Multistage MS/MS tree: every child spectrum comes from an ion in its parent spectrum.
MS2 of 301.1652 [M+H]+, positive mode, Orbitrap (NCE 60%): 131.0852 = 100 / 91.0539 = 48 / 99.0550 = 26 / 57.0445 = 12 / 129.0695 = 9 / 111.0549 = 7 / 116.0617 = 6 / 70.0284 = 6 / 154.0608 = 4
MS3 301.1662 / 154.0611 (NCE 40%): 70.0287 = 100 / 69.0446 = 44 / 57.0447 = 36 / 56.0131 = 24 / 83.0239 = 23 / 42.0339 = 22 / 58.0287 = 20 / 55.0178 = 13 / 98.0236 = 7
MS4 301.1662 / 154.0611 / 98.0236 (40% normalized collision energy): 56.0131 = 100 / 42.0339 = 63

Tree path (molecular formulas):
C16H21N4O2+, minus C10H13N gives C6H8N3O2+, minus C2H4N2 gives C4H4NO2+
{"formula": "C16H20N4O2", "smiles": "Cc1noc(CCNC(=O)NC2CCCc3ccccc32)n1"}
